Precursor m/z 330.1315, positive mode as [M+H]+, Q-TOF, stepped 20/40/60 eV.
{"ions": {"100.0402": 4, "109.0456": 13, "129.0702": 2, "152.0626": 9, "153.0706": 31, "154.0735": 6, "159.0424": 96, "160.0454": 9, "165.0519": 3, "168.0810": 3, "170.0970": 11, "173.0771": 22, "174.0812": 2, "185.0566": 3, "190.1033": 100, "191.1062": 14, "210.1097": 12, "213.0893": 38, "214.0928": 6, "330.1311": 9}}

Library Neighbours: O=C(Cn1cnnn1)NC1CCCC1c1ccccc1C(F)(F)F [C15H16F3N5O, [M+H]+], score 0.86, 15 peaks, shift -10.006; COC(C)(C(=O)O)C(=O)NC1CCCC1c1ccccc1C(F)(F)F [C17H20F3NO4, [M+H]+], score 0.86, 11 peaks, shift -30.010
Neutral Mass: 329.1239
Formula: C16H18F3NO3
Smiles: CC(C(=O)O)C(=O)NC1CCCC1c1ccccc1C(F)(F)F
